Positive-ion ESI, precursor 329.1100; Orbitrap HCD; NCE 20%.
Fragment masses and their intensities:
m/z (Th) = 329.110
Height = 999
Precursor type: [M+H]+. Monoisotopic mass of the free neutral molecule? 328.1028. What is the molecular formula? C13H20N4O2S2.
